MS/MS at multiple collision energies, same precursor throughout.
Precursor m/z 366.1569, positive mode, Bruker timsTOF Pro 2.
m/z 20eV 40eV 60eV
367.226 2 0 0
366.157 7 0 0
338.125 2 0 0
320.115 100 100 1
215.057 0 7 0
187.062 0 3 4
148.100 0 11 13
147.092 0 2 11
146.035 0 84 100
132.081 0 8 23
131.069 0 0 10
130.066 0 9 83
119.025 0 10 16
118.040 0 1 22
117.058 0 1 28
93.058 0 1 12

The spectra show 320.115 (C17H14N5O2+) as the strongest signal at low energy, with 146.035 (C7H4N3O+) taking its place at high energy.
Q: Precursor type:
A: [M+H]+
Q: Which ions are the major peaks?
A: 320.115 C17H14N5O2+, 148.100 C9H12N2+, 147.092 C9H11N2+, 146.035 C7H4N3O+, 132.081 C9H10N+, 130.066 C9H8N+, 118.040 C6H4N3+, 117.058 C8H7N+
Q: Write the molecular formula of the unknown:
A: C19H19N5O3
Q: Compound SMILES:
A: CCOC(=O)c1cnn2c(C(=O)N3CCCC3c3ccncc3)ccnc12
Q: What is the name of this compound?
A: ethyl 7-[2-(pyridin-4-yl)pyrrolidine-1-carbonyl]pyrazolo[1,5-a]pyrimidine-3-carboxylate
